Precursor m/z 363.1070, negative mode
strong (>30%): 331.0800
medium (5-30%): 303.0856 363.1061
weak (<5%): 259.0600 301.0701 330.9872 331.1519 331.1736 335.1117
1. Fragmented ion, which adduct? [M-H]-
2. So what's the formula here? C18H20O8
3. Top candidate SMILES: COC(=O)CC1CC2(C(=O)c3c(O)cccc3C2(O)C(=O)OC)C(C)O1
4. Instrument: Orbitrap ID-X
5. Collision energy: 15% (normalized)
